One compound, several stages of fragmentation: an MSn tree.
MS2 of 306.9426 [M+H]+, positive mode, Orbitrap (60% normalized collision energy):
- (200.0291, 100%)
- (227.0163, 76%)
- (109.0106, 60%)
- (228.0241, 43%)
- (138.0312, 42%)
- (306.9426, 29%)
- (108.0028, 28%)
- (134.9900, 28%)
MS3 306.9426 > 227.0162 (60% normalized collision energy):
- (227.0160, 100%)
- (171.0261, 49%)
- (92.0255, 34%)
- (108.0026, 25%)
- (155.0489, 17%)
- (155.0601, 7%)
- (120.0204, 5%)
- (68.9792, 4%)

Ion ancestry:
C13H8BrO2S+ -(BrH)-> C13H7O2S+
1. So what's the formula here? C13H7BrO2S
2. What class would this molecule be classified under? 1-benzopyrans
3. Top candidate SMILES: O=c1cc(-c2cccs2)oc2ccc(Br)cc12
